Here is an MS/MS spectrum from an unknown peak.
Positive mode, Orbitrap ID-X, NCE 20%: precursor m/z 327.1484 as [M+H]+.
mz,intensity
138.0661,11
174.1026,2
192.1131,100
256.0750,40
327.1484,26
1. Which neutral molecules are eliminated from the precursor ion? C4H9N (pyrrolidine) to 256.0750
2. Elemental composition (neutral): C14H22N4O3S
3. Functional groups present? alcohol; aniline nitrogen; sulfonamide; piperidine; pyrrolidine; pyrimidine
4. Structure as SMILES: O=S(=O)(C1CCN(c2nccc(CO)n2)CC1)N1CCCC1
5. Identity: {2-[4-(pyrrolidine-1-sulfonyl)piperidin-1-yl]pyrimidin-4-yl}methanol
